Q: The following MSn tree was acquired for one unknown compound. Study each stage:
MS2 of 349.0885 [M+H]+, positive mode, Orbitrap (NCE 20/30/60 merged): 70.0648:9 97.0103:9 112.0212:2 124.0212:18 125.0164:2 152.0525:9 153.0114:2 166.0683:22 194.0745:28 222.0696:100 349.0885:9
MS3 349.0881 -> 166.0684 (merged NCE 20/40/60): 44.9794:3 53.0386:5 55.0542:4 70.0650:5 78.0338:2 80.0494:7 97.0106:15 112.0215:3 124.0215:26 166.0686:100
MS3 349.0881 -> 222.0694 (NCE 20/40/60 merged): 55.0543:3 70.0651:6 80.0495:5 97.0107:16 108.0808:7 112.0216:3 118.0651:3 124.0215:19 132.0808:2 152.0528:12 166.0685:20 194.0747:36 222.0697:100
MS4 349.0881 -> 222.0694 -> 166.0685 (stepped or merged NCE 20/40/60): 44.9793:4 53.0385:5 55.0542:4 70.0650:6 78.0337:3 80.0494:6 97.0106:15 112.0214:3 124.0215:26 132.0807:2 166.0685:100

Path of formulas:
C16H18ClN4OS+ -(C6H6ClN)-> C10H12N3OS+ -(CN2O)-> C9H12NS+
1. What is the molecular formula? C16H17ClN4OS
2. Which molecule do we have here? N~1~-(4-CHLOROPHENYL)-2-{[6-(1-PYRROLIDINYL)-3-PYRIDAZINYL]SULFANYL}ACETAMIDE
3. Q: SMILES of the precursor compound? O=C(CSc1ccc(N2CCCC2)nn1)Nc1ccc(Cl)cc1
